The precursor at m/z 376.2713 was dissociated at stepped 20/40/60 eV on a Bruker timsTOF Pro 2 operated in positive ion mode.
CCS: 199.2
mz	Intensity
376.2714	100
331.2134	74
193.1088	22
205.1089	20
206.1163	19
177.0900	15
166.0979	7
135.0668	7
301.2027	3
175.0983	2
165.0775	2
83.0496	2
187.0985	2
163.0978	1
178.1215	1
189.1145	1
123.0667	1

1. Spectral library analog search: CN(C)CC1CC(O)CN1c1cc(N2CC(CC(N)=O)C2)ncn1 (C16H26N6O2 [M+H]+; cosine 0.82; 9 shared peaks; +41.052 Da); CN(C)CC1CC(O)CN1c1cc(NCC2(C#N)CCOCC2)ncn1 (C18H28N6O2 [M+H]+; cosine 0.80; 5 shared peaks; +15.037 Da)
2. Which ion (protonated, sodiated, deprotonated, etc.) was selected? [M+H]+
3. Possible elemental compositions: C17H34FN5O3 (-1.5 ppm), C20H33N5O2 (+1.6 ppm), C18H32F3N5 (+8.1 ppm), C25H33N3 (-9.1 ppm); 14 CHNOPSFCl formulas within 10 ppm
4. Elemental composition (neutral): C20H33N5O2
5. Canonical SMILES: CN(C)CC1CC(O)CN1c1cc(NCC(C)(C)C2=CCOCC2)ncn1
